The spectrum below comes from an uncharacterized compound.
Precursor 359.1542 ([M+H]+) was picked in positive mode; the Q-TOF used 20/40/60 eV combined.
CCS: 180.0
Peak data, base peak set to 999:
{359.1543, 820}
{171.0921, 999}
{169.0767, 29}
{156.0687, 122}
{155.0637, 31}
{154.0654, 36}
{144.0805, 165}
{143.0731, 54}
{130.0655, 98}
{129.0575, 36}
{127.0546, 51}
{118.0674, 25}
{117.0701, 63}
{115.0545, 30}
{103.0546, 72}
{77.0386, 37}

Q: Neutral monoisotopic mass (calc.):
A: 358.1463
Q: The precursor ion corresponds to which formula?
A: C18H23N4O2S+
Q: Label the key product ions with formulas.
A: 171.0921 C11H11N2+; 156.0687 C10H8N2+; 155.0637 C7H11N2S+; 154.0654 C11H8N+; 103.0546 C8H7+; 77.0386 C6H5+
Q: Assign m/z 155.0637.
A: C7H11N2S+
Q: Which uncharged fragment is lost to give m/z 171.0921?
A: C7H12N2O2S
Q: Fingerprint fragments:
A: 77.0386 = phenyl
Q: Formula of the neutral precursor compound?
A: C18H22N4O2S
Q: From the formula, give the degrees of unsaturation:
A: 10
Q: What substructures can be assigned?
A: nitrile; sulfonamide; benzene ring; pyrazole
Q: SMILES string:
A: CC(NS(=O)(=O)CC1(C#N)CCCC1)c1cccc(-n2cccn2)c1
Q: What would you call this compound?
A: 1-(1-cyanocyclopentyl)-N-{1-[3-(1H-pyrazol-1-yl)phenyl]ethyl}methanesulfonamide
